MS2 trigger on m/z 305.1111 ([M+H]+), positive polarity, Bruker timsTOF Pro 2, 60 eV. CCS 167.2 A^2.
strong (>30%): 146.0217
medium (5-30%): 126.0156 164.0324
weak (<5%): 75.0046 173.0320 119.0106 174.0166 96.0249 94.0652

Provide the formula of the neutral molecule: C13H15F3N2O3. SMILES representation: CCC(C)C(NC(=O)c1ccc(C(F)(F)F)cn1)C(=O)O. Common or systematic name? (2S,3S)-3-methyl-2-{[5-(trifluoromethyl)pyridin-2-yl]formamido}pentanoic acid.
